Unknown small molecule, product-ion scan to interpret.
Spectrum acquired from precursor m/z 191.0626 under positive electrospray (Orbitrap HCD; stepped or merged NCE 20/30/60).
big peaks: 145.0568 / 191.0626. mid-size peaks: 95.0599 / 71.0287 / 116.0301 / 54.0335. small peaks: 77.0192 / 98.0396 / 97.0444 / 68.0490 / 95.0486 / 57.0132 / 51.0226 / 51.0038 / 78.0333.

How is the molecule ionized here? [M+H]+. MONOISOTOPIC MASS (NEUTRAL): 190.0554. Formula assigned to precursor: C7H9F2N2O2+. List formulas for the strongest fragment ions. 145.0568 C6H7F2N2+; 116.0301 C5H4F2N+; 95.0599 C5H7N2+. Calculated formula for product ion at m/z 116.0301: C5H4F2N+. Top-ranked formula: C7H8F2N2O2. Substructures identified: carboxylic acid, pyrazole. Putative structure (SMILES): Cc1cc(C(F)F)nn1CC(=O)O.
